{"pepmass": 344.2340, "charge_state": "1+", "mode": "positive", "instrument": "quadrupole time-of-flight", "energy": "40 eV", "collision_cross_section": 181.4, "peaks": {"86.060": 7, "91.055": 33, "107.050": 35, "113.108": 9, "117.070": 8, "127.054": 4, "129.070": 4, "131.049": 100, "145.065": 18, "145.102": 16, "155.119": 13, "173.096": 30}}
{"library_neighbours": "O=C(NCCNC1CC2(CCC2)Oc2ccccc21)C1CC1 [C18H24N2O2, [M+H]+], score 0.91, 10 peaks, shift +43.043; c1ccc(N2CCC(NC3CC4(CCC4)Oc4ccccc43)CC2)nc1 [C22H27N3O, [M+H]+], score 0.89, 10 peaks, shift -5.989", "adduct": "[M+H]+", "formula": "C20H29N3O2", "precursor_ion": "C20H30N3O2+", "fragments": "173.096 C12H13O+; 145.065 C10H9O+; 131.049 C9H7O+; 107.050 C7H7O+; 91.055 C7H7+", "groups": "amide, secondary amine, tertiary amine, benzene ring, piperazine", "smiles": "CC(=O)N1CCN(CCNC2CC3(CCC3)Oc3ccccc32)CC1"}
